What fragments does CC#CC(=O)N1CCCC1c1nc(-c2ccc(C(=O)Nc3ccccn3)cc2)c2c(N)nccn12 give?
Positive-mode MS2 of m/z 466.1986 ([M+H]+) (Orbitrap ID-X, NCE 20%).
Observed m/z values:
strong (>30%): 136.075 466.199
medium (5-30%): 70.065
weak (<5%): 372.147
